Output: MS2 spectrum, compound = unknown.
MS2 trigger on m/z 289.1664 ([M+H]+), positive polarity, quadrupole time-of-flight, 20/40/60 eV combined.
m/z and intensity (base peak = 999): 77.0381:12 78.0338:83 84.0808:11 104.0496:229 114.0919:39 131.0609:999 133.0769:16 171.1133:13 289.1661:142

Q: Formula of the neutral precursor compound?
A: C15H20N4O2
Q: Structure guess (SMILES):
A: CCN1CCOC(C(=O)NCc2cnn3ccccc23)C1
